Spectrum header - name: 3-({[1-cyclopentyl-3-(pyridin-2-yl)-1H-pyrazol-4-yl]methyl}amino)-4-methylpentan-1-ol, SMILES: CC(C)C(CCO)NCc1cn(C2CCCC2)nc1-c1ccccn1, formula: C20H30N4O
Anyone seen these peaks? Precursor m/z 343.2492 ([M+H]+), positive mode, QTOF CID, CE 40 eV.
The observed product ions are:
m/z 226.134 rel_int 100 assignment C14H16N3+; m/z 158.072 rel_int 75 assignment C9H8N3+; m/z 130.066 rel_int 10 assignment C9H8N+.
Collision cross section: 188.7
